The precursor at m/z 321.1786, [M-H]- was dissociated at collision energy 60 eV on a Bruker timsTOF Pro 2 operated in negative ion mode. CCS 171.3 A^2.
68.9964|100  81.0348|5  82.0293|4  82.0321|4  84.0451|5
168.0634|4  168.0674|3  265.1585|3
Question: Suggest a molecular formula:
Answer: C15H25F3N2O2
Question: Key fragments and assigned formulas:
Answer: 84.0451 C4H6NO-, 81.0348 C5H5O-, 68.9964 CF3-
Question: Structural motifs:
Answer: amide; alcohol; tertiary amine; pyrrolidine; trifluoromethyl
Question: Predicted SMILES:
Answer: CC(C)(CC(=O)NC1CCCC1N1CCC(O)C1)C(F)(F)F
